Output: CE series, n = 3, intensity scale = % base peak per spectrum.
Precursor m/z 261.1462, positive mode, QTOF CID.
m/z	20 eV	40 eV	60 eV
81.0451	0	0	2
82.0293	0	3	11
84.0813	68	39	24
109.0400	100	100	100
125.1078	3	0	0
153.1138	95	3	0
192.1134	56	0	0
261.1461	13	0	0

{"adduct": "[M+H]+", "formula": "C12H16N6O", "smiles": "Cc1[nH]ncc1C(=O)N1CCCC(n2ccnn2)C1"}
